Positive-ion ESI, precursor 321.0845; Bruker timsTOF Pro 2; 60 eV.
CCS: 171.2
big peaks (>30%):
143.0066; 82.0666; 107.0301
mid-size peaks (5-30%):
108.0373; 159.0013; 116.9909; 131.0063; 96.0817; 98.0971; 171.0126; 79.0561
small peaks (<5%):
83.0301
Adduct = [M+H]+
Neutral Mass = 320.0762
Precursor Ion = C13H19ClFN2O2S+
Fragments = 143.0066 C7H5ClF+, 131.0063 C6H5ClF+, 108.0373 C7H5F+, 107.0301 C7H4F+, 98.0971 C6H12N+, 96.0817 C6H10N+, 82.0666 C5H8N+
Formula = C13H18ClFN2O2S
Rdbe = 5
Groups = secondary amine; sulfonamide; benzene ring; piperidine; aryl fluoride; aryl chloride
Smiles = Cc1cc(S(=O)(=O)NCC2CCCNC2)c(Cl)cc1F
Name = 2-chloro-4-fluoro-5-methyl-N-[(piperidin-3-yl)methyl]benzene-1-sulfonamide
